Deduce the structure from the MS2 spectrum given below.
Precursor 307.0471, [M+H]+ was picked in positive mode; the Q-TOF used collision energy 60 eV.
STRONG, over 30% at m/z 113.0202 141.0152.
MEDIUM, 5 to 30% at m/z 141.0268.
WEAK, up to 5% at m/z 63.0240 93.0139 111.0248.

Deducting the [M+H]+ adduct from the precursor gives 307.0471 - 1.0073 = 306.0398 Da.
Exam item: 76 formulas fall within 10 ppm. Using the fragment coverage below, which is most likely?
C12H7FN4O5 -0.7 ppm, 100%
C18H5F3N2 -2.2 ppm, 100%
C14H14Cl2F2O +2.8 ppm, 100%
C13H8F2N4OS +3.7 ppm, 100%
Both C13H8F2N4OS and C18H5F3N2 account for the product ions equally. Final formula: C13H8F2N4OS (+3.7 ppm, RDBE 11).
Assigned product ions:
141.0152 C7H3F2O+, loss of C6H6N4S
113.0202 C6H3F2+, loss of C7H6N4OS
Portions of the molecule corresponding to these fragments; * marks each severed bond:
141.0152 *C(=O)c1cccc(F)c1F
113.0202 *c1cccc(F)c1F
Confirmed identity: 2,3-difluoro-N-[5-(thiophen-2-yl)-4H-1,2,4-triazol-3-yl]benzamide, C13H8F2N4OS, Fc1c(F)cccc1C(=O)Nc1nnc(-c2cccs2)[nH]1
